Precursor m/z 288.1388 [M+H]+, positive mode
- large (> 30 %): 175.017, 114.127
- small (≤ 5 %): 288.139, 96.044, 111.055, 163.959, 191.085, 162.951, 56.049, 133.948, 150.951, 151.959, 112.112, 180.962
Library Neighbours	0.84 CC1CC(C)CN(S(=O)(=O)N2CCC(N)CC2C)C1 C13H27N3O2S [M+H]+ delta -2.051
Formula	C12H21N3O3S
Smiles	CCC1CCN(S(=O)(=O)NCc2ocnc2C)CC1
Instrument	Orbitrap ID-X
Collision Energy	NCE 30
